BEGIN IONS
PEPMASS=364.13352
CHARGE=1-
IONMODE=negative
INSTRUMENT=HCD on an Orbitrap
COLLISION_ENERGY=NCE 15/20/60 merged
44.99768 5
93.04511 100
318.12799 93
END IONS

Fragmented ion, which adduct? [M+HCOO]-. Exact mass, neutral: 319.1354. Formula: C16H21N3O2S. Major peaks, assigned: 318.12799 C16H20N3O2S-. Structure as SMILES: N1(S(=O)(=O)c2ccc(C(C)(C)C)cc2)CCc2nc[nH]c2C1.
